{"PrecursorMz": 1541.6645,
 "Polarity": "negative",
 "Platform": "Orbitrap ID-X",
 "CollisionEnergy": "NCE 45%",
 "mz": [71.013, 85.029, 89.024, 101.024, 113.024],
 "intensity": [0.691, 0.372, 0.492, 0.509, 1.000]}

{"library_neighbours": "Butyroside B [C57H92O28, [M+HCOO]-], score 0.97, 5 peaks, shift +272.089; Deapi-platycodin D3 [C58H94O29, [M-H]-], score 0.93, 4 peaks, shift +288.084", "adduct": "[M-H]-", "formula": "C70H110O37", "fragments": "113.024 C5H5O3-; 101.024 C4H5O3-; 71.013 C3H3O2-", "diagnostic_ions": "113.024 = hexuronic-acid or hexose ring fragment", "class": "Terpene glycosides", "groups": "carboxylic acid, ester, aldehyde, alcohol, glycoside", "smiles": "CC1OC(OC2C(C)OC(OC(=O)C34CCC(C)(C)CC3C3=CCC5C6(C)CCC(OC7OC(C(=O)O)C(O)C(OC8OCC(O)C(O)C8O)C7OC7OC(CO)C(O)C(O)C7O)C(C)(C=O)C6CCC5(C)C3(C)CC4O)C(OC3OC(CO)C(O)C(O)C3O)C2O)C(O)C(O)C1OC1OCC(O)C(O)C1O"}
